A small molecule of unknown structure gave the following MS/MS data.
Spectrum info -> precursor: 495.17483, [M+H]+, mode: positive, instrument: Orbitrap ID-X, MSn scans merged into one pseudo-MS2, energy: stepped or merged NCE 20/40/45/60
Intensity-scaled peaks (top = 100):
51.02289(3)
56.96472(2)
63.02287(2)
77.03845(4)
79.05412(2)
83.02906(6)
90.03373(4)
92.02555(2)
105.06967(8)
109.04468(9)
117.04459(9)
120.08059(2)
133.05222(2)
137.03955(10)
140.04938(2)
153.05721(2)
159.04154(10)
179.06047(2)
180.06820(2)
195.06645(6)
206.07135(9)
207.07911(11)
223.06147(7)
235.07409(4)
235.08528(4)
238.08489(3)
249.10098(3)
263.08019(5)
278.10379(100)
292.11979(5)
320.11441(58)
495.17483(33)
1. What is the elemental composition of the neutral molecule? C25H21F3N6O2
2. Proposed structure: COc1ccc(-c2cc3c4nnc(CCC(=O)NCc5ccccc5C(F)(F)F)n4ccn3n2)cc1
